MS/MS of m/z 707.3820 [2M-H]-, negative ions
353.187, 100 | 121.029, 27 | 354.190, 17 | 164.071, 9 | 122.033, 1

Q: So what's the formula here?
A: C21H26N2O3
Q: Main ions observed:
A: 353.187 C21H25N2O3-, 164.071 C9H10NO2-, 121.029 C7H5O2-
Q: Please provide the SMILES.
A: C(=O)(NCC(C)(C)Cc1ccccc1)N1CCOc2cc(O)ccc2C1
Q: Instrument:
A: Bruker timsTOF Pro 2
Q: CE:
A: 20/40/60 eV combined
Q: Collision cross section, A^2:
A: 276.5
